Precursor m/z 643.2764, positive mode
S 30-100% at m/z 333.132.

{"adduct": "[2M+Na]+", "formula": "C17H18N4O2", "precursor_ion": "C34H36N8NaO4+", "smiles": "c12ncc(C#N)c(N3CCOC(C(N)=O)C3)c1cc(C)cc2C", "instrument": "Bruker timsTOF Pro 2", "collision_energy": "60 eV", "ccs": "262.2"}
